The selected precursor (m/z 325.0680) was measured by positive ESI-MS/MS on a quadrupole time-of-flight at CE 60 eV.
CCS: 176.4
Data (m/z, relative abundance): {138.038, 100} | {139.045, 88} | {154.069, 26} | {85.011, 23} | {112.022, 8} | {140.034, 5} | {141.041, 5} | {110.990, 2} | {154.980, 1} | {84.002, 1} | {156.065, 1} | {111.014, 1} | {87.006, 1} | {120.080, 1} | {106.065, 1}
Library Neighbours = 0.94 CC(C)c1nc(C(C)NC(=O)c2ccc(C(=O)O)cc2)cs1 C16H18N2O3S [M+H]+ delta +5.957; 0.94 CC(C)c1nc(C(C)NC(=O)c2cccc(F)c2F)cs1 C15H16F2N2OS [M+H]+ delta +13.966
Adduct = [M+H]+
Formula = C14H16N2O3S2
Precursor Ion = C14H17N2O3S2+
Fragments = 154.069 C8H12NS+, 139.045 C7H9NS+, 138.038 C7H8NS+
Smiles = CC(C)c1nc(C(C)NC(=O)c2ccc(C(=O)O)s2)cs1
Name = 5-({1-[2-(propan-2-yl)-1,3-thiazol-4-yl]ethyl}carbamoyl)thiophene-2-carboxylic acid
